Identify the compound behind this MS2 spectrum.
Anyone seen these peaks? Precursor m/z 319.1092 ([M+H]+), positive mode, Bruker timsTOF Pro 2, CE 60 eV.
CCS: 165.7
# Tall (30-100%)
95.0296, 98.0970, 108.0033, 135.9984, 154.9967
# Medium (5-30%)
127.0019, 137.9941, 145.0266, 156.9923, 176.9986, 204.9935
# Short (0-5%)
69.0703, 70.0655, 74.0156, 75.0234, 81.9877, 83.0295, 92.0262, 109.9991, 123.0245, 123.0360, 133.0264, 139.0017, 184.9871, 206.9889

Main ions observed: 204.9935 C8H4F3OS+, 156.9923 C7H3F2S+, 98.0970 C6H12N+. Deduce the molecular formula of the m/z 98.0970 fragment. C6H12N+. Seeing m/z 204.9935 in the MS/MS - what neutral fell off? C6H14N2. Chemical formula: C14H17F3N2OS. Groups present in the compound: amide; secondary amine; thioether; benzene ring; piperidine; trifluoromethyl. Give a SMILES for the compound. O=C(NCC1CCNCC1)c1ccccc1SC(F)(F)F.
